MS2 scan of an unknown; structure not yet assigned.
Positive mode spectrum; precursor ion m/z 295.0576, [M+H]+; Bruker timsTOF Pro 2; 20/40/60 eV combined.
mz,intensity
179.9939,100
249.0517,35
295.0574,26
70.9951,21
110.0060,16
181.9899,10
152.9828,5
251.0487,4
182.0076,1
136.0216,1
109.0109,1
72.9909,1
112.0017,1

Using [M+H]+, the arithmetic 295.0576 - 1.0073 gives 294.0503 Da for M.
67 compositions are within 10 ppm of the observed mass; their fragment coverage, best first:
C13H14N2O2S2 +2.2 ppm, 91%
C7H13F3N2O5S +2.0 ppm, 82%
C9H10F3N4O2P +3.3 ppm, 72%
C13H14N2O2S2 is favoured by the fragmentation data (+2.2 ppm; RDBE 8).
Working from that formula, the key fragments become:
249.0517 C12H13N2S2+, loss of formic acid (or H2O + CO) (CH2O2)
179.9939 C8H6NS2+, loss of C5H9NO2
110.0060 C5H4NS+, loss of C8H11NO2S
Spectrum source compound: O=C(O)C1CCCN1Cc1csc(-c2cccs2)n1, C13H14N2O2S2.
